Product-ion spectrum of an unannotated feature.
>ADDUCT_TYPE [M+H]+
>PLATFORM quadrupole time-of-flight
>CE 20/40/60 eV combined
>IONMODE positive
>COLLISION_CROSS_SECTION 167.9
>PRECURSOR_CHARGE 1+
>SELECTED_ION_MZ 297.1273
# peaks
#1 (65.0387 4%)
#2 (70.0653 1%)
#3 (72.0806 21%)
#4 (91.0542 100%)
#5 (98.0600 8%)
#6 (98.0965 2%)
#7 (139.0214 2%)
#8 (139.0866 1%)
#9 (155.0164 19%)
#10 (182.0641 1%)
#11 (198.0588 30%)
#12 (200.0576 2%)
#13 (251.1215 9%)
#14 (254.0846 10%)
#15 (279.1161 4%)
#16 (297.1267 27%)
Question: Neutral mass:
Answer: 296.1195
Question: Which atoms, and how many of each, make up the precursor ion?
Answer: C14H21N2O3S+
Question: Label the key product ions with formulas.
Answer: 254.0846 C12H16NO3S+, 198.0588 C9H12NO2S+, 155.0164 C7H7O2S+, 91.0542 C7H7+, 72.0806 C4H10N+
Question: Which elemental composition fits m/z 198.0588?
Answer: C9H12NO2S+
Question: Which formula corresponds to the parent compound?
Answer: C14H20N2O3S
Question: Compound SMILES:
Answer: Cc1cccc(S(=O)(=O)NC(C)C(=O)N2CCCC2)c1
Question: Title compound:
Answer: 3-methyl-N-[1-oxo-1-(pyrrolidin-1-yl)propan-2-yl]benzene-1-sulfonamide
